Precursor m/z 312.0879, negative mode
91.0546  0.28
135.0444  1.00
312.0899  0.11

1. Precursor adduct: [M-H]-
2. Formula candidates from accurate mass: C17H15NO5 (+0.5 ppm), C9H16F5NO5 (+1.0 ppm), C9H19N3O7S (+2.6 ppm), C11H21Cl2N3O3 (-2.6 ppm); 23 CHNOPSFCl formulas within 5 ppm
3. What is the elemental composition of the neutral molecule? C17H15NO5
4. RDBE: 11
5. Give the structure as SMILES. Cc1ccccc1C(=O)OCC(=O)Nc1ccc2c(c1)OCO2
6. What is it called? [(2H-1,3-benzodioxol-5-yl)carbamoyl]methyl 2-methylbenzoate
7. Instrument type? Orbitrap ID-X
8. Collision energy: NCE 20/30/60 merged
